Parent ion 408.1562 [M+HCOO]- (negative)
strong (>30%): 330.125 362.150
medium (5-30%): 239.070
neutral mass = 363.1583
candidate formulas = C21H21N3O3 (-0.8 ppm), C14H26FN5OS2 (+4.7 ppm), C9H18F5N9O (+7.0 ppm), C10H27Cl2N7O3 (+7.6 ppm), C17H25N5S2 (+7.9 ppm); 66 CHNOPSFCl formulas within 10 ppm
formula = C21H21N3O3
fragments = 362.150 C21H20N3O3-, 330.125 C20H16N3O2-
smiles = COC(=O)C(Cc1ccccc1)NC(=O)c1cnn(Cc2ccccc2)c1
instrument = Bruker timsTOF Pro 2
collision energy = 20 eV
ccs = 200.4
